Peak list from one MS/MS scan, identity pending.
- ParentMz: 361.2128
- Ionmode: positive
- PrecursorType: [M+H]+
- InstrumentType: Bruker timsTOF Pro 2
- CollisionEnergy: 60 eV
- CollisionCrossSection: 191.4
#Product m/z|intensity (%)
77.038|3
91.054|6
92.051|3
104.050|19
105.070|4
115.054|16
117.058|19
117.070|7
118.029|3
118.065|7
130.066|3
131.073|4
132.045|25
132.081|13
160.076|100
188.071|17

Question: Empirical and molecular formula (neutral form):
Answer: C20H28N2O4
Question: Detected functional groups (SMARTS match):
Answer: ester; amide; lactam; benzene ring
Question: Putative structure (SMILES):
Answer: O=C(C(C)OC(=O)c1cccc(N2CCCC2=O)c1)N(C(C)C)C(C)C
Question: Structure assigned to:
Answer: 1-[bis(propan-2-yl)carbamoyl]ethyl 3-(2-oxopyrrolidin-1-yl)benzoate
